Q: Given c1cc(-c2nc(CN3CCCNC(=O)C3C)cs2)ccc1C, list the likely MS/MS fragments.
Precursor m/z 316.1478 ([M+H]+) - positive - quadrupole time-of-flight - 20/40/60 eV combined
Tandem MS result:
70.9954	5
84.0812	2	C5H10N+
118.0657	23
161.0424	2
188.0535	100	C11H10NS+
205.0803	10	C11H13N2S+
217.0803	15	C12H13N2S+
231.0958	26	C13H15N2S+
245.1113	10	C14H17N2S+
288.1533	34	C16H22N3S+
316.1484	12	C17H22N3OS+
CCS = 172.6
